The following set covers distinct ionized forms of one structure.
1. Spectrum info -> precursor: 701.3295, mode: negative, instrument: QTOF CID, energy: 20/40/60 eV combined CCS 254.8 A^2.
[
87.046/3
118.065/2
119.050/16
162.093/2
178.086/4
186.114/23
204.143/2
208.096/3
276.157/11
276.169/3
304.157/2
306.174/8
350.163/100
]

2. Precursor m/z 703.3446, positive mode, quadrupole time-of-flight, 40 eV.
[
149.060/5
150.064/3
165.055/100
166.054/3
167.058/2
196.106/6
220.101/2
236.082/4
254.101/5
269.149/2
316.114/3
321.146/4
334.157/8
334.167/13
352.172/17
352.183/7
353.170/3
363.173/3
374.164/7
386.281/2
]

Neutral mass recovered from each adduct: 351.1684 from 701.3295 as [2M-H]-, 351.1687 from 703.3446 as [2M+H]+.
Formula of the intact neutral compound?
C18H25NO6
For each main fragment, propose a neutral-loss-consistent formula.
from the [2M+H]+ precursor, 334.167 C18H24NO5+; 254.101 C12H16NO5+; 165.055 C9H9O3+; 149.060 C9H9O2+
Report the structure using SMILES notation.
COc1ccc(CNC(=O)C(C)OCC2CCCCO2)cc1C(=O)O
